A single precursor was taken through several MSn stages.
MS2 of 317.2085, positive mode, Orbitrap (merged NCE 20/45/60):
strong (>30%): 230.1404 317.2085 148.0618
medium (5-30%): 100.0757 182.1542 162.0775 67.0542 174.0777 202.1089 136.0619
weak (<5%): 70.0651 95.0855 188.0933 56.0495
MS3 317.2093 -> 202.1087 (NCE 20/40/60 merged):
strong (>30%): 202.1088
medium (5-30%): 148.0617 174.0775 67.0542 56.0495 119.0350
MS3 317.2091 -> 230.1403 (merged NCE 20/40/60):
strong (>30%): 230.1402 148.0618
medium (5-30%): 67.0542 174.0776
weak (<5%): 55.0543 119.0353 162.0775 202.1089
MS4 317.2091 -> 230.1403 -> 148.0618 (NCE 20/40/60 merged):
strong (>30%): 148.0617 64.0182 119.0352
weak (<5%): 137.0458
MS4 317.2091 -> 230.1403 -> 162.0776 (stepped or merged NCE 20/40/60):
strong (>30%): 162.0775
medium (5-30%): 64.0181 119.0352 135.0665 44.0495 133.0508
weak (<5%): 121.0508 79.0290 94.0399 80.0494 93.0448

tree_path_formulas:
C16H25N6O+ -(C6H13NO)-> C10H12N5+
C16H25N6O+ -(C4H9NO)-> C12H16N5+ -(C6H10)-> C6H6N5+
C16H25N6O+ -(C4H9NO)-> C12H16N5+ -(C5H8)-> C7H8N5+
Adduct	[M+H]+
Formula	C16H24N6O
Smiles	c1nc(N2CCC(CCN3CCOCC3)CC2)c2cn[nH]c2n1
